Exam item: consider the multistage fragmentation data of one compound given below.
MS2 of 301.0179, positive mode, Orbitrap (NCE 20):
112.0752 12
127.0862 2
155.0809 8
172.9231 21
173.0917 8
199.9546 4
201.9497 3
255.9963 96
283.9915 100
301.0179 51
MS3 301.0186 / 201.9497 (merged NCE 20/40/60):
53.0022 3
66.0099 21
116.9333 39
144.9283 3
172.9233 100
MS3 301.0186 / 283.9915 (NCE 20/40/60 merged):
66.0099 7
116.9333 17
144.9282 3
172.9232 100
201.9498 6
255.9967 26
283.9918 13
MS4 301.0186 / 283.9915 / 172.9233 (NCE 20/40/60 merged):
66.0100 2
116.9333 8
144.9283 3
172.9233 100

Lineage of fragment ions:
C11H14BrN2O3+, minus C5H9NO gives C6H5BrNO2+
C11H14BrN2O3+, minus H3N gives C11H11BrNO3+, minus C6H9NO gives C5H2BrO2+
1. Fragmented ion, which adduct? [M+H]+
2. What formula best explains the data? C11H13BrN2O3
3. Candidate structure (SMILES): NC(=O)C1CCN(C(=O)c2ccc(Br)o2)CC1
